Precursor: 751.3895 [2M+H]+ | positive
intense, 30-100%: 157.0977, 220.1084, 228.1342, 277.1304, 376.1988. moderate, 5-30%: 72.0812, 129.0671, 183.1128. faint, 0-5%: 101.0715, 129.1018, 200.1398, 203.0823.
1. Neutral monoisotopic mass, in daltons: 375.1907
2. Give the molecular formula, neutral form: C18H25N5O4
3. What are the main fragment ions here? 277.1304 C13H17N4O3+, 220.1084 C11H14N3O2+, 183.1128 C9H15N2O2+, 157.0977 C7H13N2O2+, 72.0812 C4H10N+
4. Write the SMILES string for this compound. COc1ccccc1-c1noc(C(C)NC(=O)CNC(=O)C(N)C(C)C)n1
5. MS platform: Bruker timsTOF Pro 2
6. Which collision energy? 40 eV
7. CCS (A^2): 261.9
